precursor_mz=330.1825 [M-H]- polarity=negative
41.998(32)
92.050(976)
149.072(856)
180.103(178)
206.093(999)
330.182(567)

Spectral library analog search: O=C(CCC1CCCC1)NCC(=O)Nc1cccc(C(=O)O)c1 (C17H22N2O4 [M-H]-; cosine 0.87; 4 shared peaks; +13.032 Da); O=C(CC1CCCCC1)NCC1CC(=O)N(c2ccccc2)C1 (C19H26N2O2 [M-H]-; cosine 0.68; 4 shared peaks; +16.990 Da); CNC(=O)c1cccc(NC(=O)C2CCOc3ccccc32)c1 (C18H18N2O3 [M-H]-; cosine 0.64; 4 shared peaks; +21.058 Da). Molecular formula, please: C18H25N3O3. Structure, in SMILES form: CNC(=O)c1ccc(NC(=O)CNC(=O)CCC2CCCC2)cc1. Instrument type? Orbitrap ID-X. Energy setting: merged NCE 20/30/60.
